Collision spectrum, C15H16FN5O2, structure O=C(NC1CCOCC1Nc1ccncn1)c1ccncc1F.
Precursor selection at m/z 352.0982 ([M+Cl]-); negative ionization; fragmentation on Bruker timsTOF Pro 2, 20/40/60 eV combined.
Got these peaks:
[316.121, 100];[219.088, 55];[96.025, 17]
Ion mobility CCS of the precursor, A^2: 190.5
